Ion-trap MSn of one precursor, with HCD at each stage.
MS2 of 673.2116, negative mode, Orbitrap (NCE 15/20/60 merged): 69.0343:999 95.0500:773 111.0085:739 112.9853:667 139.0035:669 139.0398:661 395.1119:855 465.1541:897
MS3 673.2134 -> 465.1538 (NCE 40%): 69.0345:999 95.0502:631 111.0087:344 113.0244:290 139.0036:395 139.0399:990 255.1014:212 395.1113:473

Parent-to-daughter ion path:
C33H37O15- -(C7H12O7)-> C26H25O8-
adduct: [M+HCOO]-
formula: C32H36O13
class: Phenylpropanoids and polyketides / Macrolides and analogues
smiles: CC=C1C(OC2OC(CO)C(O)C(O)C2O)OC=C2C(=O)OCCc3ccc(O)c(c3)Oc3ccc(cc3)CCOC(=O)CC21
reported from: Fraxinus uhdei
